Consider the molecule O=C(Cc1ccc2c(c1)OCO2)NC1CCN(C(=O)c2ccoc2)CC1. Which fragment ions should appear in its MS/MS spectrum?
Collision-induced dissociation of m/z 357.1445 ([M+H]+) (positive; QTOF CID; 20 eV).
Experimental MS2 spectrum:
peak_mz = 84.0815 height = 4, peak_mz = 95.0136 height = 9, peak_mz = 135.0448 height = 10, peak_mz = 178.0872 height = 39, peak_mz = 195.1133 height = 69, peak_mz = 357.1450 height = 100
